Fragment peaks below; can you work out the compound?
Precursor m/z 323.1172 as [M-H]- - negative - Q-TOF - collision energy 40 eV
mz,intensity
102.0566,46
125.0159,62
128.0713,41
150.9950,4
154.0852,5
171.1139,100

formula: C16H21ClN2O3
smiles: C1(NC(=O)Cc2ccccc2Cl)CC(N(CC)CC(=O)O)C1
